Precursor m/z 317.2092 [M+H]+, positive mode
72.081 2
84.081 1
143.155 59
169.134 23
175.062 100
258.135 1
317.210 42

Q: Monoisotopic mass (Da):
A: 316.2012
Q: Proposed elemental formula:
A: C16H24N6O
Q: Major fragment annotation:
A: 175.062 C8H7N4O+; 169.134 C9H17N2O+; 143.155 C8H19N2+
Q: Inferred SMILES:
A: N(C)(CC)CC1CCN(C(=O)Nc2ccc3nc(C)nn3c2)C1
Q: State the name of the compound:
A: 3-{[ethyl(methyl)amino]methyl}-N-{2-methyl-[1,2,4]triazolo[1,5-a]pyridin-6-yl}pyrrolidine-1-carboxamide
Q: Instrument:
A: Bruker timsTOF Pro 2
Q: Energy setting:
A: 20 eV
Q: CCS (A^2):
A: 180.7
